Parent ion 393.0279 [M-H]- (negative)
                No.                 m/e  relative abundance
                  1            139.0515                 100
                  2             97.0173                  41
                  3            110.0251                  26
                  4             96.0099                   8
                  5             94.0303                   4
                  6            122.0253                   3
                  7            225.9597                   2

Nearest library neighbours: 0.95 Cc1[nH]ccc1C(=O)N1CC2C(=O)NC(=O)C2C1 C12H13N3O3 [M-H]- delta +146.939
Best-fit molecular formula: C15H12Cl2N6O3
What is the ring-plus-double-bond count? 12
Candidate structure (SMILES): O=C1NC(=O)C2CN(C(=O)Nc3cnn(-c4ncc(Cl)cc4Cl)c3)CC12
Instrument: Bruker timsTOF Pro 2
Energy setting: 60 eV
CCS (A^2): 196.3
